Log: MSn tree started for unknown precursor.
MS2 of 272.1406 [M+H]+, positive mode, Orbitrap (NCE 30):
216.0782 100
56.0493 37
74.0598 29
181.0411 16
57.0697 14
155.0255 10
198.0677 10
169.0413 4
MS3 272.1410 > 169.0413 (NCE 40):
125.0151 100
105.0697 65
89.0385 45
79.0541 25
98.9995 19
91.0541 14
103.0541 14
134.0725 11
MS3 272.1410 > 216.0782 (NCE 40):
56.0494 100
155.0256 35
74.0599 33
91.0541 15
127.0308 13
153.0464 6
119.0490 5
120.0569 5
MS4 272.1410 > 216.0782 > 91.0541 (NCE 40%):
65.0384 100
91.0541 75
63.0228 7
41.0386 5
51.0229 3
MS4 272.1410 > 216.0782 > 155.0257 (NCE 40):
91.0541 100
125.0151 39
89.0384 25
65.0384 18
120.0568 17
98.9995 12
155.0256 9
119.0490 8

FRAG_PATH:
C14H23ClNO2+ -(C5H13NO)-> C9H10ClO+
C14H23ClNO2+ -(C4H8)-> C10H15ClNO2+ -(C3H8ClNO2)-> C7H7+
C14H23ClNO2+ -(C4H8)-> C10H15ClNO2+ -(C2H7NO)-> C8H8ClO+
formula	C14H22ClNO2
class	Benzenoids / Phenol ethers
name	Bupranolol
smiles	C(Oc1cc(C)ccc1Cl)C(O)CNC(C)(C)C
